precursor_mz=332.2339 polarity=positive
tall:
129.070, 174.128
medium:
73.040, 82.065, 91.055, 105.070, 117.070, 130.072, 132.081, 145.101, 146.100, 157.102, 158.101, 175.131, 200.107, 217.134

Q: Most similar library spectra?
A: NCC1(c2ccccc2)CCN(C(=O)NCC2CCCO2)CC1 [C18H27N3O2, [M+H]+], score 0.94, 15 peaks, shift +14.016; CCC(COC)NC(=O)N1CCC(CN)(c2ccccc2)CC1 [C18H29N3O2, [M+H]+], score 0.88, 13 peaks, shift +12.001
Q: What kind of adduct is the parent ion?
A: [M+H]+
Q: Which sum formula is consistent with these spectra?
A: C19H29N3O2
Q: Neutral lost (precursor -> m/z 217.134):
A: C6H13NO
Q: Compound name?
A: 4-(aminomethyl)-N-(2,2-dimethyloxolan-3-yl)-4-phenylpiperidine-1-carboxamide
Q: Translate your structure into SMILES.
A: CC1(C)OCCC1NC(=O)N1CCC(CN)(c2ccccc2)CC1
Q: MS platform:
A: Bruker timsTOF Pro 2
Q: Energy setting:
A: 40 eV
Q: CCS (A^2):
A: 182.9
